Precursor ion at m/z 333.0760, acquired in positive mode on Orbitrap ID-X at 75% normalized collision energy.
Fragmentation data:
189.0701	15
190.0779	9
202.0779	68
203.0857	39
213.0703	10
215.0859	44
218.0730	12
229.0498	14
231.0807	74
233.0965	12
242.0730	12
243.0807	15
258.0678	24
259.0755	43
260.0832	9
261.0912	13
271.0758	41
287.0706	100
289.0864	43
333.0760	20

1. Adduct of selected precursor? [M+H]+
2. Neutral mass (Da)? 332.0685
3. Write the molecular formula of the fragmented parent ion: C20H13O5+
4. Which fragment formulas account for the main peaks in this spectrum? 289.0864 C19H13O3+, 287.0706 C19H11O3+, 271.0758 C19H11O2+, 261.0912 C18H13O2+, 259.0755 C18H11O2+, 258.0678 C18H10O2+, 243.0807 C18H11O+, 229.0498 C13H9O4+
5. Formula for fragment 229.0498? C13H9O4+
6. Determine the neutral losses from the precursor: CO2 (carbon dioxide) to 289.0864; CH2O2 (formic acid (or H2O + CO)) to 287.0706
7. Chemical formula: C20H12O5
8. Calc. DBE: 15
9. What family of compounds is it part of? Benzopyrans / 1-benzopyrans
10. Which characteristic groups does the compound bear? lactone, phenol, benzene ring
11. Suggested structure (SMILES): c1cc2c(cc1O)Oc1cc(O)ccc1C21OC(=O)c2ccccc21
12. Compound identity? fluorescein
